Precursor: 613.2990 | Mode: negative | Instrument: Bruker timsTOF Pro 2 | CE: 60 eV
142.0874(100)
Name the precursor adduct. [2M-H]-. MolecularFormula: C15H21N3O4. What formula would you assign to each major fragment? 142.0874 C7H12NO2-. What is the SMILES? O=C(O)CC1CCCN(C(=O)NCc2cc(C3CC3)no2)C1. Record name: 2-(1-{[(3-cyclopropyl-1,2-oxazol-5-yl)methyl]carbamoyl}piperidin-3-yl)acetic acid.
